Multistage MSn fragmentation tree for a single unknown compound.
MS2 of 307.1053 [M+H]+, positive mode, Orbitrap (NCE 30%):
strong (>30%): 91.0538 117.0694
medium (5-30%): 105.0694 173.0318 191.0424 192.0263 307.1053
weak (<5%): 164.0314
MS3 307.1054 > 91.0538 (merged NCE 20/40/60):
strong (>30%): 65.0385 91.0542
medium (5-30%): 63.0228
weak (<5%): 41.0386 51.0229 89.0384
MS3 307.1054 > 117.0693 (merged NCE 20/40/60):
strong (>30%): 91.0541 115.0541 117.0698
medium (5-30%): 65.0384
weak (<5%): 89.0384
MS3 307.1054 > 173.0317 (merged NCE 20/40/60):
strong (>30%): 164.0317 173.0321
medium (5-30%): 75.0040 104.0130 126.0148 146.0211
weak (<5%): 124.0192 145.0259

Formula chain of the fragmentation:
C16H14F3N2O+ -(C9H7F3N2O)-> C7H7+
C16H14F3N2O+ -(C7H5F3N2O)-> C9H9+
C16H14F3N2O+ -(C9H10O)-> C7H4F3N2+
FORMULA	C16H13F3N2O
SMILES	FC(F)(F)c1ccc(C2=NC(Cc3ccccc3)CO2)nc1
